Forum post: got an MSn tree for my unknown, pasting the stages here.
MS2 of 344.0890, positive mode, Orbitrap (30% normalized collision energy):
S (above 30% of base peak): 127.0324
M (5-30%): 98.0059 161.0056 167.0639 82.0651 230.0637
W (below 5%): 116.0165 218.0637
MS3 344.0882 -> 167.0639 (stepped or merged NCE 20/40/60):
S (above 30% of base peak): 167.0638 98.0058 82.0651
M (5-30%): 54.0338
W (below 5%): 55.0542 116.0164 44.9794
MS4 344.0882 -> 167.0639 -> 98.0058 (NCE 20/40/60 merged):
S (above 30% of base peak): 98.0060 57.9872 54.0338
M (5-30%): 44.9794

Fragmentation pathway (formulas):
C17H18N3OS2+ -(C9H7NOS)-> C8H11N2S+ -(C4H7N)-> C4H4NS+
adduct: [M+H]+
formula: C17H17N3OS2
smiles: O=C(NCC1CCN1Cc1nccs1)c1csc2ccccc12
